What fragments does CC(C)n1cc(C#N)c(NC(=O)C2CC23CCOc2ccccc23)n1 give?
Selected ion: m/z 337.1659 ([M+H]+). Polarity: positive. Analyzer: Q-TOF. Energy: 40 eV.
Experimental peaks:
91.0548/11%;
109.0513/61%;
115.0547/13%;
117.0702/17%;
131.0499/15%;
131.0858/44%;
141.0703/52%;
144.0575/38%;
145.0651/68%;
146.1103/12%;
151.0611/18%;
151.0985/11%;
159.0810/96%;
161.1333/55%;
169.0651/45%;
187.0761/100%
